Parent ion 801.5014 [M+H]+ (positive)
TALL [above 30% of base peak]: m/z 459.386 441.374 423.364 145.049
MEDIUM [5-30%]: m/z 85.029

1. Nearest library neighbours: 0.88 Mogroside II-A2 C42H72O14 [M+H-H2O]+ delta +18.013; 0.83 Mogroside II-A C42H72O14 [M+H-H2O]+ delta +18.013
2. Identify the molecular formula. C42H72O14
3. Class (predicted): Steroidal glycosides
4. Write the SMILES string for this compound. C12CCC(OC3OC(CO)C(O)C(O)C3O)C(C)(C)C1=CCC1C2(C)C(O)CC2(C)C(C(C)CCC(OC3OC(CO)C(O)C(O)C3O)C(C)(C)O)CCC12C
5. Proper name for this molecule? Mogroside IIe
6. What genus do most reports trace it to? Siraitia
7. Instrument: Orbitrap ID-X
8. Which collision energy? NCE 15
